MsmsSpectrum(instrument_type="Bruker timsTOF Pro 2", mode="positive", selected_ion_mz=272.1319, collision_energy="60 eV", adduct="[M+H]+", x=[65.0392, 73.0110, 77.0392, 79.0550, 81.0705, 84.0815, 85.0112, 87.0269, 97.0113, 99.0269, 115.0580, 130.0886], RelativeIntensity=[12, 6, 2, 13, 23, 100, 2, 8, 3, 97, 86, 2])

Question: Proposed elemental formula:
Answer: C13H21NO3S
Question: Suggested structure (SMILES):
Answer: O=C(O)C1CCCCN1C(=O)CC1CCSCC1
Question: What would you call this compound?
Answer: 1-[2-(thian-4-yl)acetyl]piperidine-2-carboxylic acid
